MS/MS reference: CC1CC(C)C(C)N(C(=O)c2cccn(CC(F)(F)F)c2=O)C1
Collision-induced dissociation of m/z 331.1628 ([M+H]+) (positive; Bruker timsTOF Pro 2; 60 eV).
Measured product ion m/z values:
Strong (>30%): 176.0325 [C7H5F3NO+] 204.0272 [C8H5F3NO2+]
Medium (5-30%): 78.0336 [C5H4N+] 96.0244 101.0198 110.0214 126.0352 128.0307 [C6H4F2N+] 148.0372 [C6H5F3N+] 156.0261 [C7H4F2NO+] 184.0209 [C8H4F2NO2+]
Weak (<5%): 83.0100 [C2H2F3+] 93.0210 [C5H3NO+] 98.0402 124.0195 134.0218
CCS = 168.6
